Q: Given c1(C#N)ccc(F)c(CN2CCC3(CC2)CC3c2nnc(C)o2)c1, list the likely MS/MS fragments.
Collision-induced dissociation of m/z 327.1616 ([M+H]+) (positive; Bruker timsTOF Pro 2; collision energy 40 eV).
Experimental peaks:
over 30%: 134.041 [C8H5FN+]	165.103 [C9H13N2O+] | 5 to 30%: 150.079 [C8H10N2O+]	163.067 [C9H8FN2+]	215.099 [C13H12FN2+] | up to 5%: 106.066	107.030 [C7H4F+]	149.071 [C8H9N2O+]
